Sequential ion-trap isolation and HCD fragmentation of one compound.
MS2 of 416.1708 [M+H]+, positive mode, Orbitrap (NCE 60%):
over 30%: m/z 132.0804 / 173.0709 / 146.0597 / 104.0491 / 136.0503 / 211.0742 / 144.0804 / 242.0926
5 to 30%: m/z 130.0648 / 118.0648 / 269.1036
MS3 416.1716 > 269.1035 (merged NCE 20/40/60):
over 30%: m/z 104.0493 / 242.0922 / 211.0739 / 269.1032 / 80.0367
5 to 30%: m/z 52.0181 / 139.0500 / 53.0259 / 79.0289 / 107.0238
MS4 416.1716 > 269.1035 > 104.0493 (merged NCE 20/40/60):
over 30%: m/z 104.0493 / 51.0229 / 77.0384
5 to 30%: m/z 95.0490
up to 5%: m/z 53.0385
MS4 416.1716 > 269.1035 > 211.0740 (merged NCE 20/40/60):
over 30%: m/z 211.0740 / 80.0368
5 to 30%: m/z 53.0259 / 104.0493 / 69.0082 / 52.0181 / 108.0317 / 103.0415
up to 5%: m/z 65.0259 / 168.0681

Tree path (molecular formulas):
C23H22N5O3+ -(C9H9NO)-> C14H13N4O2+ -(C7H7N3O2)-> C7H6N+
Predicted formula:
C23H21N5O3
Proposed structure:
COCc1cc2nn(CC(=O)N3CCc4ccccc43)c(=O)n2c(-c2ccccc2)n1
